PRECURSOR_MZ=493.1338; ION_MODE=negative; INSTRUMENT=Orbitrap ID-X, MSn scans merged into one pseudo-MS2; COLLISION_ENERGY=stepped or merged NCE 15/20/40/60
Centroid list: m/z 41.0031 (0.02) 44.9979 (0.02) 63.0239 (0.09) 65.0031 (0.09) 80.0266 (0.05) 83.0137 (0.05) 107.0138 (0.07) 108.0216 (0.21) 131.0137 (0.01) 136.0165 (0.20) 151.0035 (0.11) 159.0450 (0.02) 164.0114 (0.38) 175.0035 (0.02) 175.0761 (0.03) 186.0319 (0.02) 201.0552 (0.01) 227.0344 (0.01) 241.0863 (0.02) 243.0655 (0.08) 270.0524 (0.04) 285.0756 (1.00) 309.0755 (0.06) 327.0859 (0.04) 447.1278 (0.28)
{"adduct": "[M+HCOO]-", "precursor_ion": "C23H25O12-", "formula": "C22H24O10", "np_class": "Shikimates and Phenylpropanoids / Flavonoids / Flavanones", "smiles": "COc1ccc(C2CC(=O)c3c(O)cc(OC4OC(CO)C(O)C(O)C4O)cc3O2)cc1", "name": "Isosakuranin", "reported_from": "Prunus verecunda, Prunus leveilleana, Prunus serrulata, Prunus cerasoides"}
